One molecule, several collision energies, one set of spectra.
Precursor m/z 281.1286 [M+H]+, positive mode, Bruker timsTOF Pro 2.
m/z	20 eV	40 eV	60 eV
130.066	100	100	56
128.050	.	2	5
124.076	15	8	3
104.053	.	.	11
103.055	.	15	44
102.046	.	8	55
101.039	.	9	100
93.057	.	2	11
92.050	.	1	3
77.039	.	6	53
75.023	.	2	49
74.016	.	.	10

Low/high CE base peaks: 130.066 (C9H8N+) / 101.039 (C8H5+).
{"fragments": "130.066 C9H8N+; 124.076 C7H10NO+; 103.055 C8H7+; 102.046 C8H6+; 101.039 C8H5+; 93.057 C6H7N+; 77.039 C6H5+; 75.023 C6H3+", "formula": "C17H16N2O2", "smiles": "c1(NCC(=O)Nc2ccc(OC)cc2)cccc(C#C)c1"}
